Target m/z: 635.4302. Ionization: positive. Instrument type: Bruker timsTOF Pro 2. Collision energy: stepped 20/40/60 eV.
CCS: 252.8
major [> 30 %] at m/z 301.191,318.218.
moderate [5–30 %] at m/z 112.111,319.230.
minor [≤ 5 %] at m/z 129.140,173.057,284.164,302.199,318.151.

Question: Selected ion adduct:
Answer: [2M+H]+
Question: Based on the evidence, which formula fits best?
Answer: C18H27N3O2
Question: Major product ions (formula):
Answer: 318.218 C18H28N3O2+, 301.191 C18H25N2O2+, 112.111 C7H14N+
Question: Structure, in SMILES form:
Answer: COc1cccc2c1CCC2(N)C(=O)NCC1(C)CCNCC1
